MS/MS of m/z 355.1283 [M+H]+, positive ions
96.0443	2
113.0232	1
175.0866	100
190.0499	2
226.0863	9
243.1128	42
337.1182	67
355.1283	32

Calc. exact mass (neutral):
354.1216
Possible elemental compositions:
C19H18N2O5 (-1.5 ppm), C13H27N2O3PS2 (+2.7 ppm), C10H20F2N8S2 (-2.9 ppm), C13H23ClN2O7 (+4.6 ppm); 45 CHNOPSFCl formulas within 5 ppm
What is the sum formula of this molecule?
C19H18N2O5
Annotated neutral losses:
H2O (water) to 337.1182
DBE:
12
Any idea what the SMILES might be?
C1C(C(=O)O)C1C(=O)N1N=C(c2ccc(OC)cc2)CC1c1ccco1
Which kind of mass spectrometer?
Orbitrap ID-X
CE:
NCE 15%
